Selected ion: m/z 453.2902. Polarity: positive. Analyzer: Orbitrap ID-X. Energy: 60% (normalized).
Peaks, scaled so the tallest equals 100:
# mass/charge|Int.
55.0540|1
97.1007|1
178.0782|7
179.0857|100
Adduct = [M+H]+
Formula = C31H36N2O
Groups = urea, benzene ring
Smiles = Cc1cc(C)c(NC(=O)N(Cc2ccc3c(c2)Cc2ccccc2-3)C2CCCCCC2)c(C)c1
